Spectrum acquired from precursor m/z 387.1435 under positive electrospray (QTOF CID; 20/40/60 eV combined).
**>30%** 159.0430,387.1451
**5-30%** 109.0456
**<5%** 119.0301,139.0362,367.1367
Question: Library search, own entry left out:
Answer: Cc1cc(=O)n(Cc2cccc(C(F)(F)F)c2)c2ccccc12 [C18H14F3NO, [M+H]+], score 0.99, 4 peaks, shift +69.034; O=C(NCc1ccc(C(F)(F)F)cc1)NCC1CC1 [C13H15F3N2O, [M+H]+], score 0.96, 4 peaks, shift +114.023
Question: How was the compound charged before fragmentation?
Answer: [M+H]+
Question: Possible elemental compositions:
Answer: C16H29Cl2FN2OS (+0.1 ppm), C11H20F2N6O7 (+0.2 ppm), C20H17F3N4O (+2.0 ppm), C20H23N2O4P (-8.6 ppm); 130 CHNOPSFCl formulas within 10 ppm
Question: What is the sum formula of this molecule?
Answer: C20H17F3N4O
Question: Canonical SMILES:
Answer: CCCc1nc2c3ccccc3n(Cc3cccc(C(F)(F)F)c3)c(=O)n2n1
